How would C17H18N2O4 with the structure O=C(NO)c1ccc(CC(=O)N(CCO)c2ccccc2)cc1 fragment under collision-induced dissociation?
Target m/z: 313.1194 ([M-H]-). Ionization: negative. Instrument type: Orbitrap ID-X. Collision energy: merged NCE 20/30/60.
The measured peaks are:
41.9982 [16] = CNO-
57.9930 [19] = CNO2-
92.0502 [3] = C6H6N-
106.0660 [5] = C7H8N-
116.0264 [9] = C8H4O-
116.0503 [4] = C8H6N-
132.0213 [2] = C8H4O2-
132.0454 [13] = C8H6NO-
133.0294 [3] = C8H5O2-
133.0533 [6] = C8H7NO-
134.0610 [23] = C8H8NO-
136.0767 [14] = C8H10NO-
150.0560 [55] = C8H8NO2-
158.0247 [15] = C9H4NO2-
159.0324 [10] = C9H5NO2-
176.0352 [100] = C9H6NO3-
313.1185 [72] = C17H17N2O4-
